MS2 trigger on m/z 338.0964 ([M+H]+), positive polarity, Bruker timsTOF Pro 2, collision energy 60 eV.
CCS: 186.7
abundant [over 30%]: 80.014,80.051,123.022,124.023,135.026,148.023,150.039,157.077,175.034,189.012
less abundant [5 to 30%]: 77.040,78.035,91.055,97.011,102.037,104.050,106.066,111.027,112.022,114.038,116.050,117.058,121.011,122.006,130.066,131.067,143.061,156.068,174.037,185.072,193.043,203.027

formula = C18H15N3O2S
precursor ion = C18H16N3O2S+
fragments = 189.012 C9H5N2OS+, 175.034 C9H7N2S+, 130.066 C9H8N+, 97.011 C5H5S+, 80.014 C4H2NO+
smiles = N#Cc1ccc(OCCn2nc(-c3ccc(C)s3)ccc2=O)cc1
name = 4-{2-[3-(5-methylthiophen-2-yl)-6-oxo-1,6-dihydropyridazin-1-yl]ethoxy}benzonitrile
